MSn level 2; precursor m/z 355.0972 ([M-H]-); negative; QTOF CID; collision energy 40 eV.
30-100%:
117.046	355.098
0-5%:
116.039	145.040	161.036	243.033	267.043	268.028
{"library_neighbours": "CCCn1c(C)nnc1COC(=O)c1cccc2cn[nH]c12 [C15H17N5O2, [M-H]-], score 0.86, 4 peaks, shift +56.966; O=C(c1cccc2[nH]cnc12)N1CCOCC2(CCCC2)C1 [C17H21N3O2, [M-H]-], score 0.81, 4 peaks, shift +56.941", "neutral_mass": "356.1040", "formula": "C18H17ClN4O2", "precursor_ion": "C18H16ClN4O2-", "fragments": "117.046 C7H5N2-", "groups": "amide, aniline nitrogen, benzene ring, morpholine, pyrazole, aryl chloride", "smiles": "c1n[nH]c2c(C(=O)Nc3cccc(Cl)c3N3CCOCC3)cccc12", "name": "N-[3-chloro-2-(morpholin-4-yl)phenyl]-1H-indazole-7-carboxamide"}
